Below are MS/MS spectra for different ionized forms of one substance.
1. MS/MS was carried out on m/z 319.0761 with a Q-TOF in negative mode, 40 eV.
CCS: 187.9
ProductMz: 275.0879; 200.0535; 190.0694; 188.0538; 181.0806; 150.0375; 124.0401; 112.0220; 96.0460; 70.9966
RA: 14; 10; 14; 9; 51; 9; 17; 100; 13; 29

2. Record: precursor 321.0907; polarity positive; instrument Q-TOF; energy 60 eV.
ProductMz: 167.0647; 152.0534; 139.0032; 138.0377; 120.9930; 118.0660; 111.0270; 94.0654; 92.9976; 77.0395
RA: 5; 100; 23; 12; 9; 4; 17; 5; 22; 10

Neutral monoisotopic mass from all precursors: 320.0834 from 319.0761 as [M-H]-; 320.0834 from 321.0907 as [M+H]+.
What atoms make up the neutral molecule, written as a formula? C15H16N2O4S. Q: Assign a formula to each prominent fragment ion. from the [M-H]- precursor, 275.0879 C14H15N2O2S-; 181.0806 C9H13N2S-; 124.0401 C6H6NO2-; 112.0220 C5H6NS-; 96.0460 C5H6NO-. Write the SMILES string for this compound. Cc1nc2c(s1)C(N(C)C(=O)c1cc(C(=O)O)co1)CCC2.
